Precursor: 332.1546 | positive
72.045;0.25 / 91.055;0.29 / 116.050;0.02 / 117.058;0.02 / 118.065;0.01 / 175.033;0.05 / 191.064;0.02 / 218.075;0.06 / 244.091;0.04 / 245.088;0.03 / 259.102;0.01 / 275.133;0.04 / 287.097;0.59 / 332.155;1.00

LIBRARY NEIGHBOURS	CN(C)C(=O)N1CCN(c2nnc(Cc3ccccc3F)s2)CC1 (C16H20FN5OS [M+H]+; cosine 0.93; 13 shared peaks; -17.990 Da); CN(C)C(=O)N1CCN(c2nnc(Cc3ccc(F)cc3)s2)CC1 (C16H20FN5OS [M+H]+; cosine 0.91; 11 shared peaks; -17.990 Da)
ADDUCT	[M+H]+
FORMULA	C16H21N5OS
PRECURSOR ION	C16H22N5OS+
NEUTRAL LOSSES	C2H7N (dimethylamine or ethylamine) to 287.097
DIAGNOSTIC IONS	91.055 = benzyl/tropylium
RDBE	9
GROUPS	urea; benzene ring; piperazine
SMILES	N1(c2nnc(Cc3ccccc3)s2)CCN(C(=O)N(C)C)CC1
INSTRUMENT	Bruker timsTOF Pro 2
COLLISION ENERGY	stepped 20/40/60 eV
CCS	178.4
